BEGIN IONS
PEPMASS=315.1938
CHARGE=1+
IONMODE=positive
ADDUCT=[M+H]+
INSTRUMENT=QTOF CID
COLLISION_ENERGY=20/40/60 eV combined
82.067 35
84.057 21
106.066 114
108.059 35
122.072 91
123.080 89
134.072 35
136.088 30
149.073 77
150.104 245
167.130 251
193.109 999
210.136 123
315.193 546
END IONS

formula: C16H22N6O
groups: urea; pyridine; piperidine
smiles: CC(NC(=O)N1CCC(c2nncn2C)CC1)c1cccnc1
